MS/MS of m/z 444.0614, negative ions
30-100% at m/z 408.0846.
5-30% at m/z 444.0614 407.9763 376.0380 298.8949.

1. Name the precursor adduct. [M+Cl]-
2. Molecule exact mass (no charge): 409.0919
3. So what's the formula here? C21H19N3O2S2
4. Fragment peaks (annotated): 408.0846 C21H18N3O2S2-
5. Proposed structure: CC(C)N1C(=O)c2cccnc2Sc2cc(NC(=O)Cc3ccsc3)ccc21
6. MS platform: Orbitrap ID-X
7. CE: NCE 15%
